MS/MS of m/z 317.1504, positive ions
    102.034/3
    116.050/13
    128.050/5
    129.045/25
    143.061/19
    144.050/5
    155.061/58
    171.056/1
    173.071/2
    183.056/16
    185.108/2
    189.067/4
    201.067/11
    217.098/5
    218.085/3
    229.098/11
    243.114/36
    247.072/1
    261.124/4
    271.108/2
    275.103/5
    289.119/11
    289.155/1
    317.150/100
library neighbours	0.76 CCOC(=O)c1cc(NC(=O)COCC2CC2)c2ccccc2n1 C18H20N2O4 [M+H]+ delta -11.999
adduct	[M+H]+
neutral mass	316.1423
formula	C17H20N2O4
precursor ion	C17H21N2O4+
fragments	289.119 C15H17N2O4+, 243.114 C14H15N2O2+, 229.098 C13H13N2O2+, 201.067 C11H9N2O2+, 183.056 C11H7N2O+, 155.061 C10H7N2+, 143.061 C9H7N2+, 128.050 C9H6N+
neutral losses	C2H4 (ethylene) to 289.119
smiles	C(C)OC(=O)c1cc(NC(=O)COC(C)C)c2ccccc2n1
instrument	Bruker timsTOF Pro 2
collision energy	20/40/60 eV combined
ccs	175.2
